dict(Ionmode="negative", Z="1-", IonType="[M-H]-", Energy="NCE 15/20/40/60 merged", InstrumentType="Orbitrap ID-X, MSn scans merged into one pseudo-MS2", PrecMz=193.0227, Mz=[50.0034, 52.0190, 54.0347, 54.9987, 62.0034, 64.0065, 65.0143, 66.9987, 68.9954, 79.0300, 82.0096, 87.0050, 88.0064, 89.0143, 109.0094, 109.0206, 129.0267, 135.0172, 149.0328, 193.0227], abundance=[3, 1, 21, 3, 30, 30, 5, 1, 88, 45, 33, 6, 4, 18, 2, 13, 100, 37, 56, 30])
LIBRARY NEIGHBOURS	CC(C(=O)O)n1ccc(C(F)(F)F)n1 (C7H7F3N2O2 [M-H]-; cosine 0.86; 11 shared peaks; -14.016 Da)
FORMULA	C6H5F3N2O2
SMILES	FC(F)(F)c1ccn(CC(=O)O)n1
